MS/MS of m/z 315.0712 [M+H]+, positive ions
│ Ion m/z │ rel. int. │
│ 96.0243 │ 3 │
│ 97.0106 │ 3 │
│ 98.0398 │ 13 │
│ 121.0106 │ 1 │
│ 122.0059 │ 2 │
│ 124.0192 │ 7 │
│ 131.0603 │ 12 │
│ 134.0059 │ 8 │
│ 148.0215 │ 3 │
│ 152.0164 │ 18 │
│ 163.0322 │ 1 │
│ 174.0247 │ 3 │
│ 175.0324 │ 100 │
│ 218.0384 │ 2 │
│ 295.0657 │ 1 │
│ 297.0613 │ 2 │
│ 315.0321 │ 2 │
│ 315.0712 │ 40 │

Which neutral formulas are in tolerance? C15H11FN4OS (+0.5 ppm), C17H15ClN2S (-1.7 ppm), C14H18O4S2 (-2.3 ppm), C10H6N10O3 (+4.7 ppm), C14H15FO5S (+4.8 ppm); 35 CHNOPSFCl formulas within 5 ppm
MolecularFormula: C15H11FN4OS
Unsaturation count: 12
Functional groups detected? amide, pyridine, thiophene, aryl fluoride
Inferred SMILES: O=C(NCc1nccnc1-c1cccs1)c1ccncc1F
Instrument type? Orbitrap ID-X
Collision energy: merged NCE 20/30/60
